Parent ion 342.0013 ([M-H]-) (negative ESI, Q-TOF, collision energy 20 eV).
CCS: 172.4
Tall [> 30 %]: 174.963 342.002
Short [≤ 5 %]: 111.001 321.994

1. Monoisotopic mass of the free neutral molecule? 343.0081
2. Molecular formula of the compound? C14H11ClFNO4S
3. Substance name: N-[(1,3-dioxaindan-5-yl)methyl]-4-chloro-2-fluorobenzene-1-sulfonamide
4. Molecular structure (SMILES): c1c(Cl)ccc(S(=O)(=O)NCc2ccc3c(c2)OCO3)c1F
